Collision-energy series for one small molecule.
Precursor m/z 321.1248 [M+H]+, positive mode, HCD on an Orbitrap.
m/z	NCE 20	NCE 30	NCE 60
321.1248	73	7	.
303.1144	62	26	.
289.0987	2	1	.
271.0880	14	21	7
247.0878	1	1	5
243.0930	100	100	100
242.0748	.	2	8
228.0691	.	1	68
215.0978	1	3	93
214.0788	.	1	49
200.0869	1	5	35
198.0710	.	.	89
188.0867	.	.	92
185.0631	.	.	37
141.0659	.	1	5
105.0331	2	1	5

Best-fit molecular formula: C16H17FN2O4
Which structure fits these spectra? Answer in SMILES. COC(=O)C1C(c2cccc(F)c2)c2c([nH][nH]c2=O)CC1(C)O
